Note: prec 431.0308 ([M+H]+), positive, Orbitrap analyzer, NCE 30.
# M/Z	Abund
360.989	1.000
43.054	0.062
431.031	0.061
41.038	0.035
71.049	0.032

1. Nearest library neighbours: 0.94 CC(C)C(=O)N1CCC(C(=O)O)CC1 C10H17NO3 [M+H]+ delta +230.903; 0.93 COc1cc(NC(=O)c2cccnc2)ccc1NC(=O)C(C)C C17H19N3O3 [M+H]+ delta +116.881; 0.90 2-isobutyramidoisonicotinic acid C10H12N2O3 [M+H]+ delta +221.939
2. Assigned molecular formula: C17H14Cl2F2N4OS
3. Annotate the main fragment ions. 360.989 C13H9Cl2F2N4S+, 71.049 C4H7O+, 43.054 C3H7+, 41.038 C3H5+
4. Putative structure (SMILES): c1ccc(Cl)c(-n2nc(C(F)F)cc2-c2cnc(NC(=O)C(C)C)s2)c1Cl
5. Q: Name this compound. BMS-5
